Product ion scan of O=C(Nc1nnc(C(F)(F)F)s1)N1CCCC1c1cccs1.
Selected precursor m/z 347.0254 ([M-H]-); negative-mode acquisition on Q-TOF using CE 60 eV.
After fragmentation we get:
220.0558 | 16 / 152.0542 | 100 "C8H10NS-" / 150.0383 | 6 "C8H8NS-" / 136.0519 | 53
124.0238 | 4 / 109.0027 | 22 / 82.9966 | 17 "C4H3S-"
CCS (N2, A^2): 174.7
